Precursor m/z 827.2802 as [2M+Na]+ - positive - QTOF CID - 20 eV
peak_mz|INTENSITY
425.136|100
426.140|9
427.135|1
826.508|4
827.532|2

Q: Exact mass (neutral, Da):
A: 402.1459
Q: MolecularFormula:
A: C20H23ClN4O3
